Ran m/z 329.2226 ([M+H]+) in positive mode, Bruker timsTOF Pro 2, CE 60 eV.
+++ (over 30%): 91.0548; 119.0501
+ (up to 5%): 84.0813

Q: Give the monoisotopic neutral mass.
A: 328.2151
Q: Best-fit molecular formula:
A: C20H28N2O2
Q: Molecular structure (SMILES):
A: Cc1ccc(C(=O)N2CCCC(C(=O)N(C)C(C)C3CC3)C2)cc1
